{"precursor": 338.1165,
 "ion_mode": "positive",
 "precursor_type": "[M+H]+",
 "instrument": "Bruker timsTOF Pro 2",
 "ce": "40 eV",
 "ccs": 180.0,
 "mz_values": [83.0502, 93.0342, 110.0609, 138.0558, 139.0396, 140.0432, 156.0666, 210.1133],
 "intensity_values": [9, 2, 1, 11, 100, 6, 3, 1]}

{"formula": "C17H20ClNO4", "smiles": "CCC(CNC(=O)c1oc(CO)cc1C)Oc1ccccc1Cl", "name": "N-[2-(2-chlorophenoxy)butyl]-5-(hydroxymethyl)-3-methylfuran-2-carboxamide"}
